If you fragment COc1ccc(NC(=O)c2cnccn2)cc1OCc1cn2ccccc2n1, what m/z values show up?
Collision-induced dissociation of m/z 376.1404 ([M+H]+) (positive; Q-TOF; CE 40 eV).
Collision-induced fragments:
105.045 (108); 131.061 (999); 132.068 (330); 343.107 (33)
CCS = 187.4
